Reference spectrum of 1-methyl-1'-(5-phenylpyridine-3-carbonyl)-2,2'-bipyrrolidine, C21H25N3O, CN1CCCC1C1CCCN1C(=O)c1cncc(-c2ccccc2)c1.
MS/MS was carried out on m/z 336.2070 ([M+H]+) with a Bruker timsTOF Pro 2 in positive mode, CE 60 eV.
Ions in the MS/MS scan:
mz,intensity,formula
77.039,5,C6H5+
79.055,4,C6H7+
84.082,8,C5H10N+
91.055,2,C7H7+
110.097,4,C7H12N+
127.055,54,
129.071,2,
153.058,3,C11H7N+
154.066,100,C11H8N+
156.081,8,C11H10N+
169.089,7,
182.061,15,C12H8NO+
184.076,5,C12H10NO+
199.087,3,C12H11N2O+
